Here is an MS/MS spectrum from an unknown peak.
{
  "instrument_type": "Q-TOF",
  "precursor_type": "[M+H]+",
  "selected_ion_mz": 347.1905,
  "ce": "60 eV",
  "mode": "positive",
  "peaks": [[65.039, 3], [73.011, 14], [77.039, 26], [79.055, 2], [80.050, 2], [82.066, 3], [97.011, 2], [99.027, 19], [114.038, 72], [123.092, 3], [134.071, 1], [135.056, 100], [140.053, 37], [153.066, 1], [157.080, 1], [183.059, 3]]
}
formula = C18H26N4OS
groups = amide; pyrazole; thiazole
smiles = Cc1nc(C)c(C(C)NC(=O)c2cc(C3CC3)nn2C(C)(C)C)s1
